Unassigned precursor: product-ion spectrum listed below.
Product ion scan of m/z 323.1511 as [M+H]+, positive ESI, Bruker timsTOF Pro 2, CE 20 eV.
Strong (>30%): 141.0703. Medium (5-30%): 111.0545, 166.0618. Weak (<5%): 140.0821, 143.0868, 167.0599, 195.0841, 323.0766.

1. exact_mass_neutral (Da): 322.1430
2. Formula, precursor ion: C18H19N4O2+
3. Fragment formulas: 166.0618 C7H8N3O2+; 141.0703 C11H9+; 111.0545 C5H7N2O+
4. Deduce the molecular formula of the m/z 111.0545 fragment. C5H7N2O+
5. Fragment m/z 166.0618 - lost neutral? C11H11N
6. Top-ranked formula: C18H18N4O2
7. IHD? 12
8. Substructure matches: urea; benzene ring
9. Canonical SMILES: C1C(c2nc(C)no2)CN1C(=O)NCc1cccc2ccccc12
10. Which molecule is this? 3-(3-methyl-1,2,4-oxadiazol-5-yl)-N-[(naphthalen-1-yl)methyl]azetidine-1-carboxamide
